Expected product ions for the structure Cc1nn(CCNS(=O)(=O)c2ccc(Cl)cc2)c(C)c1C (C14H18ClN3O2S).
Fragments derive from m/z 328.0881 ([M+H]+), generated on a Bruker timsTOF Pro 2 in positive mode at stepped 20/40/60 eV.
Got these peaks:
Dominant, > 30 %: 111.0004 / 111.0925 / 123.0925 / 328.0885
Intermediate, 5–30 %: 75.0232 / 137.1082 / 139.0068 / 174.9623 / 218.0041
Minor, ≤ 5 %: 74.0154 / 151.1109
